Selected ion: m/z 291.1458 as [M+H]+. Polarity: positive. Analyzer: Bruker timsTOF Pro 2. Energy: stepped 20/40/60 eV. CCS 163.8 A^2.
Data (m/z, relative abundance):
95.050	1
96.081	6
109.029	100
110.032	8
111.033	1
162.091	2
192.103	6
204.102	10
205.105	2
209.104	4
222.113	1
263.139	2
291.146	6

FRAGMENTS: 209.104 C9H13N4O2+, 204.102 C12H14NO2+, 192.103 C11H14NO2+, 109.029 C6H5O2+, 96.081 C6H10N+
FORMULA: C14H18N4O3
SMILES: Cc1ccc(C(=O)N2CCCC(O)(Cn3ccnn3)C2)o1
